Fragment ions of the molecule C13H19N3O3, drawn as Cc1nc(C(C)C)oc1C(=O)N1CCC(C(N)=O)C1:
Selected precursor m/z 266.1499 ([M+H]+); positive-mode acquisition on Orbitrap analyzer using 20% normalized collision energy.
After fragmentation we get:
intense | 266.1500
moderate | 152.0706 / 141.0659 / 159.0764 / 98.0600 / 142.0499 / 249.1235
faint | 124.0757 / 126.0913 / 124.0394
